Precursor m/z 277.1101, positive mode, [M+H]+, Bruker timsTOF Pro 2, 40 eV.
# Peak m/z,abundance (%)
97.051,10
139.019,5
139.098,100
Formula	C13H13FN4O2
Smiles	Oc1cccc(F)c1C(=O)Nc1nnc2n1CCCC2
